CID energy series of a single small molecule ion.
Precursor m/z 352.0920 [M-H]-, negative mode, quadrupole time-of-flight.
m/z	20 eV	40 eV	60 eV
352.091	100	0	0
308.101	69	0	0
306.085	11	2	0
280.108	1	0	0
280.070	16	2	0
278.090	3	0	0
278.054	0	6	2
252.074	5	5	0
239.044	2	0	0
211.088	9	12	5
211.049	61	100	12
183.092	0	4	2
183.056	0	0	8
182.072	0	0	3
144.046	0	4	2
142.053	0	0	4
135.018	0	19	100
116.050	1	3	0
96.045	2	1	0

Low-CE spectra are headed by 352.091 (C16H13F3N3O3-); high-CE spectra are headed by 135.018 (C4H2F3N2-).
Proposed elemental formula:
C16H14F3N3O3
Identified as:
1-{4-[3-(trifluoromethyl)-1H-pyrazol-1-yl]benzoyl}pyrrolidine-2-carboxylic acid
Inferred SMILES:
O=C(O)C1CCCN1C(=O)c1ccc(-n2ccc(C(F)(F)F)n2)cc1
